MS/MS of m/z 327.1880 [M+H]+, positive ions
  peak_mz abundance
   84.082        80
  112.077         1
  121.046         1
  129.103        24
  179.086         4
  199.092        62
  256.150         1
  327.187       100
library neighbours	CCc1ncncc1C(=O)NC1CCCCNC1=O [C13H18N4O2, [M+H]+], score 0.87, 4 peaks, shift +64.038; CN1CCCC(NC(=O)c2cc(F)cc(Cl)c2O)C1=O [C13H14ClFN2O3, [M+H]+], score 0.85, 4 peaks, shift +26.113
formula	C20H23FN2O
rdbe	10
smiles	CN(CC(=O)NC(Cc1ccccc1)c1ccccc1F)C1CC1
instrument	Bruker timsTOF Pro 2
collision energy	20 eV
